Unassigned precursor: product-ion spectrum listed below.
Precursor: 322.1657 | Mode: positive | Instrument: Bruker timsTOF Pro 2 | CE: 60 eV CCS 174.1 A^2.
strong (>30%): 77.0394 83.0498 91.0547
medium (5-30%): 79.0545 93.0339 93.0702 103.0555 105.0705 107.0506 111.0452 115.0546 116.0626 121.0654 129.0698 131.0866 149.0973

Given [M+H]+, one obtains M = 322.1657 - 1.0073 = 321.1584 Da.
Formula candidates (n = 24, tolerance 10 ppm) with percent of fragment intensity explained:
C18H19N5O -1.7 ppm, 96%
C17H23NO5 +2.5 ppm, 100%
C15H20FN5O2 -5.2 ppm, 100%
C16H24N3O2P -6.8 ppm, 100%
C17H24ClN3O -7.4 ppm, 96%
Coverage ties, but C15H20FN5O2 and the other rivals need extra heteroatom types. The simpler C17H23NO5 is right (+2.5 ppm; RDBE 7).
Peak-by-peak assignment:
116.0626 C9H8+, loss of C8H16NO5
115.0546 C9H7+, loss of C8H17NO5
111.0452 C6H7O2+, loss of C11H17NO3
107.0506 C7H7O+, loss of C10H17NO4
93.0702 C7H9+, loss of C10H15NO5
91.0547 C7H7+, loss of C10H17NO5
83.0498 C5H7O+, loss of C12H17NO4
79.0545 C6H7+, loss of C11H17NO5
77.0394 C6H5+, loss of C11H19NO5
Substructures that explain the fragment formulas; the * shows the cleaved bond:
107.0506 *C(*)c1ccc(CC)o1
83.0498 *Cc1ccc(*)o1
So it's CCc1ccc(C2CCCN2C(=O)C2=CC(O)C(O)C(O)C2)o1, which fits C17H23NO5.
